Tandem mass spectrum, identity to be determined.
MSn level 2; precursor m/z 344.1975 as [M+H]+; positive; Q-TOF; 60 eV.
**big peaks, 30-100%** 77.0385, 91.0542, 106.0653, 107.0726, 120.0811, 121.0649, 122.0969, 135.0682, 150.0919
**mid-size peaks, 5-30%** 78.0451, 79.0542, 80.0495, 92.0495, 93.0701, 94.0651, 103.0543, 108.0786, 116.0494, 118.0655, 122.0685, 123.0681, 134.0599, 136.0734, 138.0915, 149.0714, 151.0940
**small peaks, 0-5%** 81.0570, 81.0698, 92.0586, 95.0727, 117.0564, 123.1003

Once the [M+H]+ adduct is accounted for, M = 344.1975 - 1.0073 = 343.1902 Da.
10 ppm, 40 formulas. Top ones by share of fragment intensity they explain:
C16H26FN3O4 -1.5 ppm, 94%
C19H25N3O3 +1.8 ppm, 94%
C13H26N7O2P +4.8 ppm, 94%
Tie-break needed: C19H25N3O3 = C16H26FN3O4 on fragment coverage. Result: C19H25N3O3 (+1.8 ppm, RDBE 9).
Fragment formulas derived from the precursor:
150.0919 C9H12NO+, loss of C10H14N2O2
135.0682 C8H9NO+, loss of C11H17N2O2
121.0649 C8H9O+, loss of C11H17N3O2; methoxybenzyl
120.0811 C8H10N+, loss of C11H16N2O3
107.0726 C7H9N+, loss of C12H17N2O3
106.0653 C7H8N+, loss of C12H18N2O3
77.0385 C6H5+, loss of C13H21N3O3; phenyl
The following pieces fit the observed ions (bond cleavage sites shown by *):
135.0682 *c1c(C)cc(C)nc1OC
121.0649 *Cc1ccc(OC)cc1
107.0726 *c1nc(C)cc(C)c1*
106.0653 *c1nc(C)cc(C)c1*
The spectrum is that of 1-[(2-methoxy-4,6-dimethylpyridin-3-yl)methyl]-3-[(4-methoxyphenyl)methyl]-3-methylurea, C19H25N3O3, SMILES O=C(NCc1c(C)cc(C)nc1OC)N(C)Cc1ccc(OC)cc1.
